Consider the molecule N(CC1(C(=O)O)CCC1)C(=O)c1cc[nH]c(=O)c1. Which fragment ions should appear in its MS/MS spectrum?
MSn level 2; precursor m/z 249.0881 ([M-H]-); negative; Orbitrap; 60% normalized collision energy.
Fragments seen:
41.9981	100	CNO-
44.9978	5	CHO2-
94.0293	33	C5H4NO-
137.0351	5	C6H5N2O2-
